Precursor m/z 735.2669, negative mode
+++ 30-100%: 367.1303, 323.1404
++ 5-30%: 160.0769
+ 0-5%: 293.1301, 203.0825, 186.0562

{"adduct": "[2M-H]-", "formula": "C20H20N2O5", "precursor_ion": "C40H39N4O10-", "fragments": "367.1303 C20H19N2O5-; 323.1404 C19H19N2O3-; 293.1301 C18H17N2O2-; 203.0825 C11H11N2O2-; 160.0769 C10H10NO-", "smiles": "COc1ccc(CNC(=O)C2CC(=O)N(C)c3ccccc32)cc1C(=O)O", "instrument": "Bruker timsTOF Pro 2", "collision_energy": "40 eV", "ccs": "258.7"}
